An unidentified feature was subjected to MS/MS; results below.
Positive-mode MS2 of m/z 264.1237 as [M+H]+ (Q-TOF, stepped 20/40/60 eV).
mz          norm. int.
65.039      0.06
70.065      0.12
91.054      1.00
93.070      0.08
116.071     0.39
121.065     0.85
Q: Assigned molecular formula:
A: C14H17NO4
Q: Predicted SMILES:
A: COc1ccccc1CC(=O)N(CC(=O)O)C1CC1
Q: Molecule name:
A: 2-[N-cyclopropyl-2-(2-methoxyphenyl)acetamido]acetic acid
